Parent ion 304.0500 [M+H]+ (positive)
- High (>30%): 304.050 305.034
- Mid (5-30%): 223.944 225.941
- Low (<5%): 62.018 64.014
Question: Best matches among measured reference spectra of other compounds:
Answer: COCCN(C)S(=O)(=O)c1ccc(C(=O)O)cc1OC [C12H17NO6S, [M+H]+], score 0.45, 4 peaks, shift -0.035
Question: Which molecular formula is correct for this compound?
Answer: C12H9N5O3S
Question: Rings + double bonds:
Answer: 11
Question: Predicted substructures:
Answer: amide; thiazole; pyrimidine
Question: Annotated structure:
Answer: NC(=O)c1ccc(=O)n(Cc2cc(=O)n3ccsc3n2)n1
Question: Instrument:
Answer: Orbitrap ID-X
Question: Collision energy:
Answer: NCE 20
